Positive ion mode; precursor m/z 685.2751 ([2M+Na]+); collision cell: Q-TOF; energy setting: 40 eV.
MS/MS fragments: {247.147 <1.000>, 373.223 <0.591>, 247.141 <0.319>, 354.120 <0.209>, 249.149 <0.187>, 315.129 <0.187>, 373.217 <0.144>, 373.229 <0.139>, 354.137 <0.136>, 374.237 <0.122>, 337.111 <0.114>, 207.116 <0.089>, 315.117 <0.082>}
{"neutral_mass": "331.1445", "formula": "C16H18FN5O2"}
